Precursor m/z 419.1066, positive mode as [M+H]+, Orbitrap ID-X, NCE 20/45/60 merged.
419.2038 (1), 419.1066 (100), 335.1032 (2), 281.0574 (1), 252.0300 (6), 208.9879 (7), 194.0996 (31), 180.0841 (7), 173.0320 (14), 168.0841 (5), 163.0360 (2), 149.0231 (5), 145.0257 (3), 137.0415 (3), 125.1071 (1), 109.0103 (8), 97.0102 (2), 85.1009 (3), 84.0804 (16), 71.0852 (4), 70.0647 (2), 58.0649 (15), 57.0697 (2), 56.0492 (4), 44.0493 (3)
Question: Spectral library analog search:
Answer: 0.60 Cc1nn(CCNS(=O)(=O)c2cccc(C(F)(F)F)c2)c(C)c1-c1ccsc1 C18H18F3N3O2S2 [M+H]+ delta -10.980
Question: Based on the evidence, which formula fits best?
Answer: C18H21F3N2O2S2
Question: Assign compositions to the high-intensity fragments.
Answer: 194.0996 C11H16NS+; 84.0804 C5H10N+; 58.0649 C3H8N+
Question: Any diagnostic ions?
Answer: 84.0804 = tetrahydropyridinium (piperidine type)
Question: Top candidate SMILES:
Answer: O=S(=O)(NCCN1CCC(c2cccs2)CC1)c1ccc(C(F)(F)F)cc1
